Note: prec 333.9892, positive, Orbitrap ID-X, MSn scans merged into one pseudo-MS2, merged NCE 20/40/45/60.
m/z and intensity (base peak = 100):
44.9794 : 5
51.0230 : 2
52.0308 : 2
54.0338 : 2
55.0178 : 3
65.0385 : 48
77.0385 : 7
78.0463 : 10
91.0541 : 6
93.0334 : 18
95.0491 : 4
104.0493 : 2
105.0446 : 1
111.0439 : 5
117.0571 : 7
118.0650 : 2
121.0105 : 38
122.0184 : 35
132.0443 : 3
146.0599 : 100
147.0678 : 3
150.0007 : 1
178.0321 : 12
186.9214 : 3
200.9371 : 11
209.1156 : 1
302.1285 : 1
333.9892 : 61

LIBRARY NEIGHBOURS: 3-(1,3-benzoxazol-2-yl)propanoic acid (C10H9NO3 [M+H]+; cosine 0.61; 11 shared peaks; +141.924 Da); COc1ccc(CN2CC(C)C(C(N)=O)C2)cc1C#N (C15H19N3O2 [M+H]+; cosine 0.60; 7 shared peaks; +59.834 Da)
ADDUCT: [M+H]+
FORMULA: C15H12BrNOS
FRAGMENTS: 200.9371 C7H6BrS+; 178.0321 C9H8NOS+; 146.0599 C9H8NO+; 122.0184 C7H6S+; 121.0105 C7H5S+; 117.0571 C8H7N+; 78.0463 C6H6+; 77.0385 C6H5+
RDBE: 10
SMILES: Brc1ccc(SCCc2nc3ccccc3o2)cc1
NAME: 2-{2-[(4-bromophenyl)sulfanyl]ethyl}-1,3-benzoxazole
